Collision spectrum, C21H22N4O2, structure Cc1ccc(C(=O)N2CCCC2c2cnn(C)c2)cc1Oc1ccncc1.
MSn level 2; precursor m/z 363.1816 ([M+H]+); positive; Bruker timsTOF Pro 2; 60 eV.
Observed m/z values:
| m/z | 相対強度 |
| :-: | :-: |
| 156.0817 | 5 |
| 170.0608 | 11 |
| 183.0686 | 5 |
| 184.0766 | 18 |
| 185.0841 | 100 |
| 199.1000 | 2 |
| 212.0716 | 4 |
| 241.0978 | 5 |
CCS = 187.7
